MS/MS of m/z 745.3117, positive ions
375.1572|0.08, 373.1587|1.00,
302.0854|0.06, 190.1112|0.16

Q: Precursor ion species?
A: [2M+H]+
Q: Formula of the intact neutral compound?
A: C20H24N2O3S
Q: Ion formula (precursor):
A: C40H49N4O6S2+
Q: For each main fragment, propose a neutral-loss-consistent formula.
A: 302.0854 C16H16NO3S+; 190.1112 C11H14N2O+
Q: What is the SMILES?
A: Cc1cc(C)c(S(=O)(=O)Nc2ccc(C(=O)N3CCCC3)cc2)c(C)c1
Q: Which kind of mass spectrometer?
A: Bruker timsTOF Pro 2
Q: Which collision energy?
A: stepped 20/40/60 eV
Q: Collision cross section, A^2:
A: 274.2
